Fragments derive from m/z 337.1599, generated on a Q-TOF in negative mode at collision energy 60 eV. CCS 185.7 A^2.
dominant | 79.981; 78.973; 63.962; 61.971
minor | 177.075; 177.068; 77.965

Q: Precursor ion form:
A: [M-H]-
Q: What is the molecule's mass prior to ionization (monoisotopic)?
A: 338.1664
Q: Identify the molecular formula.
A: C17H26N2O3S
Q: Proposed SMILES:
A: Cc1ccc(CCC(=O)N2CCC(CS(N)(=O)=O)CC2)c(C)c1
